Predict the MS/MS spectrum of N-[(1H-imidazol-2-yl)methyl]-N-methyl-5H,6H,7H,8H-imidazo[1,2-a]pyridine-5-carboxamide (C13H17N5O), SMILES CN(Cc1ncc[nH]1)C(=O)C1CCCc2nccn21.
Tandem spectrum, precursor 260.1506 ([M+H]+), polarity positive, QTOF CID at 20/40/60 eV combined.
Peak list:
+++ [over 30%]: [121.077 [C7H9N2+]	149.072 [C8H9N2O+]	260.151 [C13H18N5O+]]
++ [5 to 30%]: [81.046 [C4H5N2+]	106.054 [C6H6N2+]	112.088 [C5H10N3+]	119.062 [C7H7N2+]	180.114 [C9H14N3O+]]
Collision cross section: 157.7
